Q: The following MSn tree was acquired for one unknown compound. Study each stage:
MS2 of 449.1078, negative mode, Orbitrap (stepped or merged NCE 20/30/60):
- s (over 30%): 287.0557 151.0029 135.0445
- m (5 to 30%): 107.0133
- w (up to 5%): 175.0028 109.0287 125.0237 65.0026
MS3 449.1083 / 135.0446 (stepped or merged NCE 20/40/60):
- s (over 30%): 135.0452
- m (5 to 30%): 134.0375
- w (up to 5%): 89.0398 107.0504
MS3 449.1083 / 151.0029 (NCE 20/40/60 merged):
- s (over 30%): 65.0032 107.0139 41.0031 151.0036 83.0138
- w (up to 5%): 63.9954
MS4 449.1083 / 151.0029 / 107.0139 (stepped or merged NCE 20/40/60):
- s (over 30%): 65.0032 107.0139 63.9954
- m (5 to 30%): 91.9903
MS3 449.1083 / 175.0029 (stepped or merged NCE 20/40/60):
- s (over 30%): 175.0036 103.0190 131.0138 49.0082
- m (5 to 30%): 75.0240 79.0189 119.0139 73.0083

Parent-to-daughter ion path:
C21H21O11-, minus C13H14O9 gives C8H7O2-
C21H21O11-, minus C14H18O7 gives C7H3O4-, minus CO2 gives C6H3O2-
C21H21O11-, minus C12H18O7 gives C9H3O4-
1. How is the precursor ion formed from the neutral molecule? [M-H]-
2. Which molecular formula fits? C21H22O11
3. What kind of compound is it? Phenylpropanoids and polyketides > Flavonoids > Flavonoid glycosides
4. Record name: Eriodictyol-7-O-glucoside
5. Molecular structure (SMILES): O=C1CC(c2ccc(O)c(O)c2)Oc2cc(OC3OC(CO)C(O)C(O)C3O)cc(O)c21
6. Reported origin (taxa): Viscum coloratum, Viscum articulatum, Mentha x piperita and others
